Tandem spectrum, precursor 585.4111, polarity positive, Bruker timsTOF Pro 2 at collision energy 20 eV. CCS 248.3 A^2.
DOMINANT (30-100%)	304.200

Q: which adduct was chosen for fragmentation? [2M+Na]+. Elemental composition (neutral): C15H27N3O2. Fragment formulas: 304.200 C15H27N3NaO2+.
